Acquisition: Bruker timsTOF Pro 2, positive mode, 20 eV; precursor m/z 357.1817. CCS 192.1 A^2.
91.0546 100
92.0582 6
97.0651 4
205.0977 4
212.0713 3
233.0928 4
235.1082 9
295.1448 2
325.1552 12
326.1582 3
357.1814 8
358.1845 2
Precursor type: [M+H]+. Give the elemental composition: C20H24N2O4. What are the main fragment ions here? 325.1552 C19H21N2O3+; 235.1082 C12H15N2O3+; 233.0928 C12H13N2O3+; 212.0713 C13H10NO2+; 205.0977 C11H13N2O2+; 97.0651 C6H9O+; 91.0546 C7H7+. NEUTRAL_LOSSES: CH4O (methanol) to 325.1552. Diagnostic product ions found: 91.0546 = benzyl/tropylium. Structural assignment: COC1(CNC(=O)c2ccnc(OCc3ccccc3)c2)CCOCC1. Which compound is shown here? 2-(benzyloxy)-N-[(4-methoxyoxan-4-yl)methyl]pyridine-4-carboxamide.
